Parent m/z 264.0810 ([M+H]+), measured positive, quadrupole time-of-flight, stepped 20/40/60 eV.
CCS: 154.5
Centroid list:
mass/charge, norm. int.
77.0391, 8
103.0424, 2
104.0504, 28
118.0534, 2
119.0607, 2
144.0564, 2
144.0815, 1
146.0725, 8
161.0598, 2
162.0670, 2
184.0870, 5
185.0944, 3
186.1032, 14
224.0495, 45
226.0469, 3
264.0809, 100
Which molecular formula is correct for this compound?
C12H13N3O2S
SMILES:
C=CCn1c(-c2ccccc2)nnc1S(C)(=O)=O
Proposed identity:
3-methanesulfonyl-5-phenyl-4-(prop-2-en-1-yl)-4H-1,2,4-triazole
